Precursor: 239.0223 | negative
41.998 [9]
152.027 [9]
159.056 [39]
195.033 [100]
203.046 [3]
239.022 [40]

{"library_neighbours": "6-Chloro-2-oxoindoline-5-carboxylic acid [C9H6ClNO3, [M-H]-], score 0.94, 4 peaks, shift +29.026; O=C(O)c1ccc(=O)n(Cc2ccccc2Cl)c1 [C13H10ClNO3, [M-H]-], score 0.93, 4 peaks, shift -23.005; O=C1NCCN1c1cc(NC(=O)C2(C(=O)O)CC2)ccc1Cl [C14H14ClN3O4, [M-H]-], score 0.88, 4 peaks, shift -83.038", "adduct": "[M-H]-", "candidate_formulas": "C8H5FN4O4 (+0.4 ppm), C6H7F3N4OS (+1.3 ppm), C8H11ClF2N2S (-1.6 ppm), C10H9ClN2O3 (-2.5 ppm), C10H12Cl2F2 (+4.9 ppm); 9 CHNOPSFCl formulas within 5 ppm", "formula": "C10H9ClN2O3", "fragments": "195.033 C9H8ClN2O-; 159.056 C9H7N2O-; 152.027 C8H7ClN-; 41.998 CNO-", "neutral_losses": "CO2 (carbon dioxide) to 195.033", "diagnostic_ions": "41.998 = cyanate", "name": "4-chloro-3-(2-oxoimidazolidin-1-yl)benzoic acid", "smiles": "O=C(O)c1ccc(Cl)c(N2CCNC2=O)c1", "instrument": "Orbitrap ID-X", "collision_energy": "NCE 20%"}
